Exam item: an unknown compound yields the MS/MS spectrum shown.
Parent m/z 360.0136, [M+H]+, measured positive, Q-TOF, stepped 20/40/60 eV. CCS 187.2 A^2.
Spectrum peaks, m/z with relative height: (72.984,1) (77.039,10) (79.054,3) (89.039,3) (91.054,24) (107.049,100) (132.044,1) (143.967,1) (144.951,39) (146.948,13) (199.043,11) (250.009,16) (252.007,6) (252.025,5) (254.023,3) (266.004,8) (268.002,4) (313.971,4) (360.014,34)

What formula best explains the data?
C14H14ClNO4S2
Annotated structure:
c1cc(CNC(=O)c2ccc(Cl)s2)ccc1S(=O)(=O)CCO
